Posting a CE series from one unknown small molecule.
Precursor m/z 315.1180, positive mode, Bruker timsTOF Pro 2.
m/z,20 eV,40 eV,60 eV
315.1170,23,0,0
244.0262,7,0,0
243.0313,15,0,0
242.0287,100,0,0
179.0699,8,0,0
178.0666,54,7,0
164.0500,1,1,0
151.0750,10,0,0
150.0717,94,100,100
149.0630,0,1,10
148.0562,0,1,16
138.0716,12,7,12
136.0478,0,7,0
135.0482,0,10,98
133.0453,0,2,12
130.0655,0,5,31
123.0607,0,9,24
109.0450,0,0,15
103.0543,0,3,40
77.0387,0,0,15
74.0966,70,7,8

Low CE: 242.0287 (C10H9FNO3S+) most intense. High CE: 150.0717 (C9H9FN+) most intense.
Which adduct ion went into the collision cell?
[M+H]+
Annotate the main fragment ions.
242.0287 C10H9FNO3S+, 178.0666 C10H9FNO+, 150.0717 C9H9FN+, 148.0562 C9H7FN+, 138.0716 C8H9FN+, 135.0482 C5H11O2S+, 130.0655 C9H8N+, 123.0607 C8H8F+
Which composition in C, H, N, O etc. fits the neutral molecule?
C14H19FN2O3S
SMILES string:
C(=O)(CS(=O)(=O)N(CC)CC)N1CCc2ccc(F)cc21
